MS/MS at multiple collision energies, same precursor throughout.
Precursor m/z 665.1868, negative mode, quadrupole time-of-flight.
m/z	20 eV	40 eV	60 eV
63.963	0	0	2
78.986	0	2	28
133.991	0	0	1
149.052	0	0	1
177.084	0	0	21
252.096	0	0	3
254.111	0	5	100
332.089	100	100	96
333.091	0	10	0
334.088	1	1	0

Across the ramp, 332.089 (C13H16F2N3O3S-) is the base peak at the low end and 254.111 (C12H14F2N3O-) at the high end.
ADDUCT: [2M-H]-
FORMULA: C13H17F2N3O3S
SMILES: CS(=O)(=O)NCC(=O)NC1CCN(c2ccc(F)cc2F)C1
